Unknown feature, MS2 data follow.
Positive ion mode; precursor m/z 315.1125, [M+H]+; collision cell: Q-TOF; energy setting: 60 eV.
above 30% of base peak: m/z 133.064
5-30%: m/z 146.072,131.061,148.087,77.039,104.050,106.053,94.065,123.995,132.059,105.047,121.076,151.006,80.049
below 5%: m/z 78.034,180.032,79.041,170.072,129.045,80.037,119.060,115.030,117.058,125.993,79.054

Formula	C15H15ClN6
Groups	nitrile, pyridine, pyrrolidine, aryl chloride
Smiles	c1(Cl)cc(C#N)c(C)nc1N1CCCC1c1ccc(N)nn1
Name	6-[2-(6-aminopyridazin-3-yl)pyrrolidin-1-yl]-5-chloro-2-methylpyridine-3-carbonitrile
